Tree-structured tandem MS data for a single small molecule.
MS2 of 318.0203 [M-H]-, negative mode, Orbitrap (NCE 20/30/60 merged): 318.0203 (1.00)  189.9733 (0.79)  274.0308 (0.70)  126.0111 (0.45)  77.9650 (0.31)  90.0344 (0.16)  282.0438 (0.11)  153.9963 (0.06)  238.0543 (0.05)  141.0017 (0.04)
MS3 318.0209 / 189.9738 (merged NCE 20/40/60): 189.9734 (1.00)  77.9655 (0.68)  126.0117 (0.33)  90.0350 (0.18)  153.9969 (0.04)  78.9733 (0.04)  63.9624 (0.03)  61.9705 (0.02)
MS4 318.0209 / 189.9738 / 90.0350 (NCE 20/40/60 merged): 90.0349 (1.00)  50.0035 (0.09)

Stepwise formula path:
C12H13ClNO5S-, minus C6H8O3 gives C6H5ClNO2S-, minus ClHO2S gives C6H4N-
What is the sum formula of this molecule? C12H14ClNO5S. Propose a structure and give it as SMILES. O=C(O)C1(O)CCCN(S(=O)(=O)c2ccccc2Cl)C1.
